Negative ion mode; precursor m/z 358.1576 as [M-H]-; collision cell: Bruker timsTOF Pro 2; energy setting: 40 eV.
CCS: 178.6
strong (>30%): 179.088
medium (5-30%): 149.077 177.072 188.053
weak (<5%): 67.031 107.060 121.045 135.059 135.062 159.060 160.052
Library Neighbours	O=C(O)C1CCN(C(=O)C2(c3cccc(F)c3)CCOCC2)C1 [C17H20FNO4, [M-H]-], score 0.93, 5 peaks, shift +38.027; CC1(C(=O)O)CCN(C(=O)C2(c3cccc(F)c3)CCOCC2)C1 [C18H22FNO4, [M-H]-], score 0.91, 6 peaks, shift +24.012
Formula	C19H22FN3O3
Precursor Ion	C19H21FN3O3-
Fragments	188.053 C11H7FNO-, 179.088 C11H12FO-, 177.072 C11H10FO-
Smiles	c1cnn(C2C(O)CC2NC(=O)C2(c3cccc(F)c3)CCOCC2)c1
